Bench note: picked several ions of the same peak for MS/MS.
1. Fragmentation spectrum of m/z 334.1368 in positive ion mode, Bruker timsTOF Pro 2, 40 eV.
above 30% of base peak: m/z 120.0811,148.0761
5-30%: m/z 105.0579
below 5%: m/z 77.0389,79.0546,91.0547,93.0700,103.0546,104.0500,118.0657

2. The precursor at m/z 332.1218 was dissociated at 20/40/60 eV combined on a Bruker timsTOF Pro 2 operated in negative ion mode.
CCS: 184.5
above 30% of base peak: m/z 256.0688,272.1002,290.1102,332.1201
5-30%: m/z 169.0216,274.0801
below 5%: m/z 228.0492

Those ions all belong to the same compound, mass 333.1295 from 334.1368 as [M+H]+; 333.1291 from 332.1218 as [M-H]-.
{"formula": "C17H17F2N3O2", "fragments": "from the [M+H]+ precursor, 148.0761 C9H10NO+, 120.0811 C8H10N+, 105.0579 C7H7N+, 91.0547 C7H7+, 79.0546 C6H7+", "smiles": "CC(=O)Nc1cc(F)c(F)cc1NC(=O)c1cccc(N(C)C)c1"}
